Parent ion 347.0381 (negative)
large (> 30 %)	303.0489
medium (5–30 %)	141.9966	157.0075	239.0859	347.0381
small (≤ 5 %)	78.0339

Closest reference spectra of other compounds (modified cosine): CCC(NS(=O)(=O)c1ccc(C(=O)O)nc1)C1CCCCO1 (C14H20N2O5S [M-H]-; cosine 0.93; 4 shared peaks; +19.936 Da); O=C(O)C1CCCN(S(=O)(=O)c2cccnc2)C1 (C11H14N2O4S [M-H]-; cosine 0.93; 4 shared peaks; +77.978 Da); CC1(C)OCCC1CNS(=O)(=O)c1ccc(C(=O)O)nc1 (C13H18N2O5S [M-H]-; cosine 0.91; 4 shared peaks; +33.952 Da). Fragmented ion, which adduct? [M-H]-. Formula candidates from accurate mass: C13H7ClF2N8 (+1.0 ppm), C12H16N2O6S2 (+1.1 ppm), C9H12ClF3N4O5 (+1.6 ppm), C11H17N4O3PS2 (-7.4 ppm), C12H23Cl2O3PS (-8.3 ppm); 134 CHNOPSFCl formulas within 10 ppm. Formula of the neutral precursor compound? C12H16N2O6S2. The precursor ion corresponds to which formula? C12H15N2O6S2-. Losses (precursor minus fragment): CO2 (carbon dioxide) to 303.0489. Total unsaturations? 6. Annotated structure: c1nc(C(=O)O)ccc1S(=O)(=O)NCC1CCS(=O)(=O)CC1. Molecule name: 5-{[(1,1-dioxo-1lambda6-thian-4-yl)methyl]sulfamoyl}pyridine-2-carboxylic acid. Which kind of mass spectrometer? Bruker timsTOF Pro 2. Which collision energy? 20/40/60 eV combined. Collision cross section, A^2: 176.6.
